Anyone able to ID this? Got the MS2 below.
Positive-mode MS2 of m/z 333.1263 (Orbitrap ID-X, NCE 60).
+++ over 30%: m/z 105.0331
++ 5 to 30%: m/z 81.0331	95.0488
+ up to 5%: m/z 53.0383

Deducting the [M+H]+ adduct from the precursor gives 333.1263 - 1.0073 = 332.1190 Da.
Of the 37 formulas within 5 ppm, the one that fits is C17H20N2O3S (-1.3 ppm, RDBE 9).
The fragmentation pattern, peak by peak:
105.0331 C7H5O+, loss of C10H16N2O2S; benzoyl
81.0331 C5H5O+, loss of C12H16N2O2S
Substructure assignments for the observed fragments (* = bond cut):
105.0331 *C(=O)c1ccccc1
81.0331 *Cc1ccco1
Structure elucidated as CSCCC(NC(=O)c1ccccc1)C(=O)NCc1ccco1; its formula is C17H20N2O3S.
